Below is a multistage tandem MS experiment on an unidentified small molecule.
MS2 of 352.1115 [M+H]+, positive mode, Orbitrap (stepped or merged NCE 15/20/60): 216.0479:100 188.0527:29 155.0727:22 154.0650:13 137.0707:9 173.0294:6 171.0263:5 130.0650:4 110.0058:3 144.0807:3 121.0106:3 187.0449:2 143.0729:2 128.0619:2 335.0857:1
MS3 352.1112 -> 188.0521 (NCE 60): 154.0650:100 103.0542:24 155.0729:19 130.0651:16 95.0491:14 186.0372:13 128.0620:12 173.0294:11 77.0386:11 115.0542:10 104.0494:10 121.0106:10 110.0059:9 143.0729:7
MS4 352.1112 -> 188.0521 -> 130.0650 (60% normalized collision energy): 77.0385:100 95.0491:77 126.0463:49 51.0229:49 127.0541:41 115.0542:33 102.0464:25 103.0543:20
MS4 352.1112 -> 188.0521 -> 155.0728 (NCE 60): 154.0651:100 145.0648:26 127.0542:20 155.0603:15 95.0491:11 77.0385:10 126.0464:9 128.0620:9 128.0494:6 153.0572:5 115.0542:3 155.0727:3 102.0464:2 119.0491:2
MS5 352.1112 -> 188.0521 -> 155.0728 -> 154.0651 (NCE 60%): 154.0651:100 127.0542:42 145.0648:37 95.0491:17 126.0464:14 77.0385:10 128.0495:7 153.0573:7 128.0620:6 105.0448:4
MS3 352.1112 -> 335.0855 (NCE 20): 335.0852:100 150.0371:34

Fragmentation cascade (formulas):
C19H18N3O2S+ -(C8H8N2O2)-> C11H10NS+ -(C2H2S)-> C9H8N+
C19H18N3O2S+ -(C8H8N2O2)-> C11H10NS+ -(HS)-> C11H9N+ -(H)-> C11H8N+
C19H18N3O2S+ -(H3N)-> C19H15N2O2S+
State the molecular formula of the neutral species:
C19H17N3O2S
Suggested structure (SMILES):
NC(=O)c1cccc(NC(=O)c2c(-n3cccc3)sc3c2CCC3)c1
